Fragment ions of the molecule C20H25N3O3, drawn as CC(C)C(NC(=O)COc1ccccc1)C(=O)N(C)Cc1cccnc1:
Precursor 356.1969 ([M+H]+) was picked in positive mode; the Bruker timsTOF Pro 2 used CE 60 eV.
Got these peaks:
> 30 %	77.0387, 79.0543, 92.0499, 94.0655, 107.0498
5–30 %	80.0496, 84.0806
≤ 5 %	65.0390, 72.0808, 98.0594, 123.0925
